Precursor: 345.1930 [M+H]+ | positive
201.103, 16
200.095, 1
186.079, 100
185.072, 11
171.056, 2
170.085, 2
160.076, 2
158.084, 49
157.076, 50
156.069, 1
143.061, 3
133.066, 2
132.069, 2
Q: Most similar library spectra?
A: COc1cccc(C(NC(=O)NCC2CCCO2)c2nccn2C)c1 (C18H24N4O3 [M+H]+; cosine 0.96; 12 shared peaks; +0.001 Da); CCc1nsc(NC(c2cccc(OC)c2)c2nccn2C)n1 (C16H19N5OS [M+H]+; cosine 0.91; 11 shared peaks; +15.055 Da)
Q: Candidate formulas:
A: C18H24N4O3 (+2.6 ppm), C18H32O2S2 (+3.9 ppm), C15H28ClF3N2O (+4.4 ppm), C10H28N6O5S (+4.5 ppm); 42 CHNOPSFCl formulas within 10 ppm
Q: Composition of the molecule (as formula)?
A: C18H24N4O3
Q: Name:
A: N-[(3-methoxyphenyl)(1-methyl-1H-imidazol-2-yl)methyl]-3-methylmorpholine-4-carboxamide
Q: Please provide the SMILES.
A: COc1cccc(C(NC(=O)N2CCOCC2C)c2nccn2C)c1
Q: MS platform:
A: Bruker timsTOF Pro 2
Q: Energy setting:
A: 60 eV
Q: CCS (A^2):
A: 182.8
